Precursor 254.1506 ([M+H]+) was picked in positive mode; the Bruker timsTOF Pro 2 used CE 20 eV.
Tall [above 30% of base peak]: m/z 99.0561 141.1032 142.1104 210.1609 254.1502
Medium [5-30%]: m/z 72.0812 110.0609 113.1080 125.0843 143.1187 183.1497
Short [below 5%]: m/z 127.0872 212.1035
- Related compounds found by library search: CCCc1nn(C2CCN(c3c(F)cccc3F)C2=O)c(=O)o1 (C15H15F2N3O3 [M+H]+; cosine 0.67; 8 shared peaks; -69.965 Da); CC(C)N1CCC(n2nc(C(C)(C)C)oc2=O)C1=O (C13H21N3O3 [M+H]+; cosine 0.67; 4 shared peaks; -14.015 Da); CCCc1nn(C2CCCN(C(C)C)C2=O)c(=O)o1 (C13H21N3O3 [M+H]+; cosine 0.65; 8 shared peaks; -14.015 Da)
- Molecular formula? C12H19N3O3
- Assign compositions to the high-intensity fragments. 210.1609 C11H20N3O+, 141.1032 C7H13N2O+, 99.0561 C4H7N2O+
- Connectivity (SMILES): CCCc1nn(C2CCN(C(C)C)C2=O)c(=O)o1
- Give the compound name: 3-[2-oxo-1-(propan-2-yl)pyrrolidin-3-yl]-5-propyl-2,3-dihydro-1,3,4-oxadiazol-2-one
